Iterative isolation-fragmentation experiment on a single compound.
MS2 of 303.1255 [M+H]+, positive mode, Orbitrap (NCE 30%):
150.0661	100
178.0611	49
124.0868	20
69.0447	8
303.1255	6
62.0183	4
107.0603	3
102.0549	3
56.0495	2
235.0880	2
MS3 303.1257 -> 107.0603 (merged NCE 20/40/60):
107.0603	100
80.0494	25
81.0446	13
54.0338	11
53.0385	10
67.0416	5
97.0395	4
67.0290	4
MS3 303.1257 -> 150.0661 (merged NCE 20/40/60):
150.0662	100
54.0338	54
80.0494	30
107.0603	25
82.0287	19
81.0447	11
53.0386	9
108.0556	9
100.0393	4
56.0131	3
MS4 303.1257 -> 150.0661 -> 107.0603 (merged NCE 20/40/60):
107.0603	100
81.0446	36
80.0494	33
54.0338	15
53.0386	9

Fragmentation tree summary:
C15H16FN4O2+ -(C9H9FN2O2)-> C6H7N2+
C15H16FN4O2+ -(C8H8FNO)-> C7H8N3O+ -(CHNO)-> C6H7N2+
FORMULA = C15H15FN4O2
SMILES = c1cnn(CC2(C)NC(=O)N(c3cc(C)ccc3F)C2=O)c1
